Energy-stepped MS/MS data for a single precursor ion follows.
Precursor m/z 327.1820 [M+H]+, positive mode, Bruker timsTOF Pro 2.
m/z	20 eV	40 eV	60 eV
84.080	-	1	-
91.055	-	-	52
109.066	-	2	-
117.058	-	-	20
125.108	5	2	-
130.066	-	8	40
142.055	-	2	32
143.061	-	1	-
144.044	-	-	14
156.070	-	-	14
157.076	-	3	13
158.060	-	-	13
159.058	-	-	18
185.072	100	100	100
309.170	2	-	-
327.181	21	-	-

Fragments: 185.072 C11H9N2O+; 159.058 C9H7N2O+; 157.076 C10H9N2+; 156.070 C10H8N2+; 142.055 C9H6N2+; 91.055 C7H7+
Formula: C18H22N4O2
Smiles: Cc1ccccc1-n1cc(C(=O)NC2CCC(=O)NC2(C)C)cn1
Name: N-(2,2-dimethyl-6-oxopiperidin-3-yl)-1-(2-methylphenyl)-1H-pyrazole-4-carboxamide
